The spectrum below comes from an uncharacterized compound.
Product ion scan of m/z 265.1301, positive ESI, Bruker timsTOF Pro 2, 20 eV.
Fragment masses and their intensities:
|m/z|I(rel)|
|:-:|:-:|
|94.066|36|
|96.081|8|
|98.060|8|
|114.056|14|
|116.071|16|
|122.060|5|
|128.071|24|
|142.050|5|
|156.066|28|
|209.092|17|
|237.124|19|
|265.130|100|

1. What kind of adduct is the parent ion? [M+H]+
2. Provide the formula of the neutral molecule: C12H16N4O3
3. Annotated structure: c1(C2CC2)cn(CC(=O)N2CCC(C(=O)O)C2)nn1
